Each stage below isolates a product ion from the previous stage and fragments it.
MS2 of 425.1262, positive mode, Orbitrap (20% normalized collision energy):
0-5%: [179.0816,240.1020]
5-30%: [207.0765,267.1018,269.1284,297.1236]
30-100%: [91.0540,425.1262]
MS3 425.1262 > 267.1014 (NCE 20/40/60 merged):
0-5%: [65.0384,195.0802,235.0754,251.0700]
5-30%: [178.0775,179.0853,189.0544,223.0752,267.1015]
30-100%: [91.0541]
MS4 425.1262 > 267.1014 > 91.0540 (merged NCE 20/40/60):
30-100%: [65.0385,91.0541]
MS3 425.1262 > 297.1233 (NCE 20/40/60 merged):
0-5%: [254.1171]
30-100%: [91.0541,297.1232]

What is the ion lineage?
C23H22ClN2O4+ -(C6H5ClO)-> C17H17N2O3+
Question: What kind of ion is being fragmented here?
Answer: [M+H]+
Question: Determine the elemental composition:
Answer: C23H21ClN2O4
Question: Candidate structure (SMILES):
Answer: c1(C=NNC(=O)COc2ccc(Cl)cc2)cccc(OC)c1OCc1ccccc1
